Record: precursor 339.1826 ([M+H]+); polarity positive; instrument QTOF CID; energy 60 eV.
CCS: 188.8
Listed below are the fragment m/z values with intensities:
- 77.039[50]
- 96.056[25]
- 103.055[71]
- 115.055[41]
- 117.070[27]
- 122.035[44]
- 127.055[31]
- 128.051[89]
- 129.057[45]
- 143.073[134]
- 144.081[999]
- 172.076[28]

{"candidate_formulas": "C14H25F3N4S (+0.4 ppm), C19H22N4O2 (+3.1 ppm), C11H26N6O4S (+5.0 ppm); 36 CHNOPSFCl formulas within 10 ppm", "formula": "C19H22N4O2", "fragments": "144.081 C10H10N+, 143.073 C10H9N+, 128.051 C9H6N+", "smiles": "Cn1cc(CC(=O)Nc2cc(C3CCOCC3)[nH]n2)c2ccccc21"}
